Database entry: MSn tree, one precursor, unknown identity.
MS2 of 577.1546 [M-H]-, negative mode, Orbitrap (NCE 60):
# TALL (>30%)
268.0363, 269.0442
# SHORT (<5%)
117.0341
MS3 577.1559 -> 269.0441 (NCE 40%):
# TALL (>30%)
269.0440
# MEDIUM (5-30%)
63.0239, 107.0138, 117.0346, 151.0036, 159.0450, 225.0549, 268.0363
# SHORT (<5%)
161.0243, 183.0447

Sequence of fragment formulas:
C27H29O14- -(C12H20O9)-> C15H9O5-
Which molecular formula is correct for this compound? C27H30O14. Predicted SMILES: CC1OC(Oc2ccc(-c3cc(=O)c4c(O)cc(OC5OC(CO)C(O)C(O)C5O)cc4o3)cc2)C(O)C(O)C1O.
